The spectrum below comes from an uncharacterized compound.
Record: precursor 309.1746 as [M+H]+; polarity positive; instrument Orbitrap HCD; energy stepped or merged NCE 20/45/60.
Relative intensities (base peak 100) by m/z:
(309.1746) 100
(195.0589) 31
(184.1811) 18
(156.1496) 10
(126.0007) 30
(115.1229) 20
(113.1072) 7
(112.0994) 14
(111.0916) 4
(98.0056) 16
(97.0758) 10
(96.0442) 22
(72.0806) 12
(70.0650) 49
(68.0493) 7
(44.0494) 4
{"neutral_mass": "308.1671", "precursor_ion": "C15H25N4OS+", "fragments": "195.0589 C9H11N2OS+; 126.0007 C5H4NOS+; 70.0650 C4H8N+", "diagnostic_ions": "70.0650 = pyrrolinium (proline/pyrrolidine immonium)", "formula": "C15H24N4OS", "rdbe": "6", "groups": "amide, tertiary amine, piperazine, pyrrolidine, thiazole", "smiles": "CCN1CCN(C2CCN(C(=O)Cc3cncs3)C2)CC1"}
